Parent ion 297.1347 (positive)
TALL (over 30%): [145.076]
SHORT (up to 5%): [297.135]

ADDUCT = [M+H]+
CANDIDATE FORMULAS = C16H16N4O2 (+0.3 ppm), C8H20N6O4S (+2.5 ppm), C11H16F4N4O (+4.7 ppm); 15 CHNOPSFCl formulas within 5 ppm
FORMULA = C16H16N4O2
PRECURSOR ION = C16H17N4O2+
FRAGMENTS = 145.076 C9H9N2+
GROUPS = amide, benzene ring, imidazole
SMILES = CC(NC(=O)c1cc(C2CC2)on1)c1nc2ccccc2[nH]1
INSTRUMENT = Orbitrap ID-X
COLLISION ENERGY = NCE 30%
